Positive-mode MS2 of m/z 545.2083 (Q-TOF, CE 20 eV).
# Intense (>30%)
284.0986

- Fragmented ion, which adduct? [2M+Na]+
- Mass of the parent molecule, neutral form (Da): 261.1089
- What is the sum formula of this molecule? C11H14F3N3O
